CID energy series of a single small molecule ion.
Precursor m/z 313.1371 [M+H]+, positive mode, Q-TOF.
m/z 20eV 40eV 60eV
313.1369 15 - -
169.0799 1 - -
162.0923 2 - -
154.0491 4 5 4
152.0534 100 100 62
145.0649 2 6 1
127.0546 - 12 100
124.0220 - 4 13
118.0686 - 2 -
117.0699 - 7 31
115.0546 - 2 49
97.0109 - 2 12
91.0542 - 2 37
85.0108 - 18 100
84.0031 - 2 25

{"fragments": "152.0534 C8H10NS+; 127.0546 C10H7+; 124.0220 C6H6NS+; 117.0699 C9H9+; 115.0546 C9H7+; 97.0109 C5H5S+; 91.0542 C7H7+", "formula": "C18H20N2OS", "smiles": "CC(NC(=O)C1CC1c1ccccc1)c1csc(C2CC2)n1"}
